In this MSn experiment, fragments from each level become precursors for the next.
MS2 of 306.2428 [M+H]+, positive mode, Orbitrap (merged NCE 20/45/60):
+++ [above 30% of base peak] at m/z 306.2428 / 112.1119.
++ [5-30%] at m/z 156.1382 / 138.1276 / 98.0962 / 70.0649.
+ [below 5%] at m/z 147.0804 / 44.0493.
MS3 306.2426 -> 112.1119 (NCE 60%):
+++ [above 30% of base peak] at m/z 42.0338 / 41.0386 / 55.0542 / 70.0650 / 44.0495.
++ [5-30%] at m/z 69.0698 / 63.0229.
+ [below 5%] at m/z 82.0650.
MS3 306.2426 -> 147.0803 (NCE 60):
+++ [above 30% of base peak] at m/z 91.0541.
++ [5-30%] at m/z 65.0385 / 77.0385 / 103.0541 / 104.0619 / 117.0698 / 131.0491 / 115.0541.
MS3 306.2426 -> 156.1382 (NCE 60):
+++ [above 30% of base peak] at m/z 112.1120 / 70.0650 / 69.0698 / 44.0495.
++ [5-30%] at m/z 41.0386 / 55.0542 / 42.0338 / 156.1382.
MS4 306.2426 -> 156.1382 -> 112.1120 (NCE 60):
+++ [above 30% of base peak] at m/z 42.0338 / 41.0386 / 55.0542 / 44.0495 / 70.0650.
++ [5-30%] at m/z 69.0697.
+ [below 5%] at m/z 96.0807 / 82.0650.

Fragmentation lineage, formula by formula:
C19H32NO2+ -(C12H18O2)-> C7H14N+
C19H32NO2+ -(C9H21NO)-> C10H11O+
C19H32NO2+ -(C10H14O)-> C9H18NO+ -(C2H4O)-> C7H14N+
1. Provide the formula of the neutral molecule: C19H31NO2
2. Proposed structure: Cc1ccc(C(C)C)c(OCC(O)CN2CCC(C)CC2)c1
